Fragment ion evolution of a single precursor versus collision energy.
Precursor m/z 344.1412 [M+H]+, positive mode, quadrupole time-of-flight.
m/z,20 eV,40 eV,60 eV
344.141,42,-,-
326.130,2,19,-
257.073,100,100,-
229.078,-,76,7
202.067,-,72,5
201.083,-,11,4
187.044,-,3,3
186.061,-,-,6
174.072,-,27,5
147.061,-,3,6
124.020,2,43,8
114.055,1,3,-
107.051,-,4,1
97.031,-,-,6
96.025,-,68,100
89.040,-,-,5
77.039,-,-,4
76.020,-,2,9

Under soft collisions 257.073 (C14H10FN2O2+) leads; under hard collisions 96.025 (C5H3FN+) leads.
FRAGMENTS: 326.130 C18H17FN3O2+, 257.073 C14H10FN2O2+, 229.078 C13H10FN2O+, 201.083 C12H10FN2+, 124.020 C6H3FNO+, 96.025 C5H3FN+
FORMULA: C18H18FN3O3
SMILES: Cc1ccc(NC(=O)c2ccc(F)cn2)cc1C(=O)N1CCOCC1
